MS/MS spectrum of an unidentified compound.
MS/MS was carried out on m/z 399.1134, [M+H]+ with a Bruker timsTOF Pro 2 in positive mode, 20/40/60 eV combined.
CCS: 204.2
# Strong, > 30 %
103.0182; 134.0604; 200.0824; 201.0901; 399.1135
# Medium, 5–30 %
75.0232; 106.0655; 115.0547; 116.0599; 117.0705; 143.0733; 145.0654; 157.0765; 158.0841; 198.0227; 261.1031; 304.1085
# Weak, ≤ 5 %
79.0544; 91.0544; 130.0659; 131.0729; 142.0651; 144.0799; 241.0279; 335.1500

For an [M+H]+ ion, the uncharged species has mass 399.1134 - 1.0073 = 398.1061 Da.
10 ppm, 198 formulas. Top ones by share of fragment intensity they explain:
C16H19FN4O5S +0.3 ppm, 97%
C19H16ClFN6O +0.8 ppm, 97%
C19H18N4O4S +3.1 ppm, 98%
Fragment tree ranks C19H18N4O4S first (+3.1 ppm, RDBE 13).
Product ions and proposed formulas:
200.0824 C11H10N3O+, loss of C8H9NO3S
158.0841 C10H10N2+, loss of C9H9N2O4S
134.0604 C8H8NO+, loss of C11H11N3O3S
106.0655 C7H8N+, loss of C12H11N3O4S
103.0182 C7H3O+, loss of C12H16N4O3S
Fragment-to-structure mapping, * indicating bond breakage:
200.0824 *Nc1nnc(-c2ccc3c(c2)CCC3)o1
134.0604 *c1ccc(C(=O)NC)cc1
103.0182 *C(=O)c1ccc(*)cc1
This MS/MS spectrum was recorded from CNC(=O)c1ccc(S(=O)(=O)Nc2nnc(-c3ccc4c(c3)CCC4)o2)cc1, which has the formula C19H18N4O4S.
